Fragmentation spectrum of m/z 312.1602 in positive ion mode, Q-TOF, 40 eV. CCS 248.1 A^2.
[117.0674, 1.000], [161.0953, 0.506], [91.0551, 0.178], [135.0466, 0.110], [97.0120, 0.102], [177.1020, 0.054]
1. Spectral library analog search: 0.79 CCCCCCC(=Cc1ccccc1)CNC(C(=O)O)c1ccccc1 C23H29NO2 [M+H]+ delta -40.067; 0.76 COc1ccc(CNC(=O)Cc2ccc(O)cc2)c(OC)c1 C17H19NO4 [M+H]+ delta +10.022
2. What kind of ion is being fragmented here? [M+H]+
3. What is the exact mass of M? 311.1521
4. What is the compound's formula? C19H21NO3
5. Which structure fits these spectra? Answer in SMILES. O=C(NC1(c2ccccc2)CCOCC1)c1occ2c1CCC2
